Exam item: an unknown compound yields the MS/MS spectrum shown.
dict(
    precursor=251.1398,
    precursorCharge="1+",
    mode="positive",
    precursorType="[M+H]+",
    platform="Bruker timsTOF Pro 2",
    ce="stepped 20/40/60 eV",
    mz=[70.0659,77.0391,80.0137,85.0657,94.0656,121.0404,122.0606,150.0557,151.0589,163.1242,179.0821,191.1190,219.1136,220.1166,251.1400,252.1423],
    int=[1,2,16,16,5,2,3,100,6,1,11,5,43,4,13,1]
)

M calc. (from [M+H]+): 251.1398 - 1.0073 = 250.1325 Da
9 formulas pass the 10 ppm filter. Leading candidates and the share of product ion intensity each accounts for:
C13H18N2O3 +3.1 ppm, 87%
C8H19ClN6O +6.5 ppm, 74%
C11H15FN6 -6.8 ppm, 3%
C7H19N6O2P +7.2 ppm, 57%
Result: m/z 163.1242 explained (C10H15N2+, C13H18N2O3); not explained (C8H19ClN6O).
Top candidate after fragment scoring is C13H18N2O3 at +3.1 ppm with RDBE 6.
Peak-by-peak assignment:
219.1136 C12H15N2O2+, loss of methanol (CH4O)
191.1190 C11H15N2O+, loss of C2H4O2
179.0821 C9H11N2O2+, loss of C4H8O
150.0557 C8H8NO2+, loss of C5H11NO
94.0656 C6H8N+, loss of C7H11NO3
85.0657 C5H9O+, loss of C8H10N2O2
80.0137 C4H2NO+, loss of C9H17NO2
Fragment-to-structure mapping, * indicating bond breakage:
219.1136 *CC1CCN1C(=O)c1onc2c1CCCC2
179.0821 *CN(*)C(=O)c1onc2c1CCCC2
150.0557 *C(=O)c1onc2c1CCCC2
85.0657 *CCC(*)COC
On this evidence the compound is 3-[2-(methoxymethyl)azetidine-1-carbonyl]-4,5,6,7-tetrahydro-2,1-benzoxazole (C13H18N2O3), SMILES COCC1CCN1C(=O)c1onc2c1CCCC2.
This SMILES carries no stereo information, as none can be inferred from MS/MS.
